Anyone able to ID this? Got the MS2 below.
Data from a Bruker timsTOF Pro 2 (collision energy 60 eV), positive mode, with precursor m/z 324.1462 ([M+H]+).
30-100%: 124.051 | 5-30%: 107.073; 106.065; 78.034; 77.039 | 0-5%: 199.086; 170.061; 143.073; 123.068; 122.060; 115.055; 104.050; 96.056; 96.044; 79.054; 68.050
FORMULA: C17H17N5O2
GROUPS: amide; aniline nitrogen; benzene ring; pyridine; pyrazole
SMILES: CN(C(=O)c1cnn(C)c1N)c1ccc(Oc2ccccn2)cc1
